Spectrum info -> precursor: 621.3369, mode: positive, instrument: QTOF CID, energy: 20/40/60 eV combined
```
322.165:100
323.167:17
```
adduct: [2M+Na]+
formula: C16H21N5O
